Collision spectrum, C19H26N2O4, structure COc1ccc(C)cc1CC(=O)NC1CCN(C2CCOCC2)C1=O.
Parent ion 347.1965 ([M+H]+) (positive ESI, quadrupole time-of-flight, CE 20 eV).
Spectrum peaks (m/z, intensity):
+++ > 30 %: 185.129 [C9H17N2O2+]
++ 5–30 %: 347.197 [C19H27N2O4+], 135.081 [C9H11O+], 329.187 [C19H25N2O3+]
+ ≤ 5 %: 114.092 [C6H12NO+]
Collision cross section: 186.5
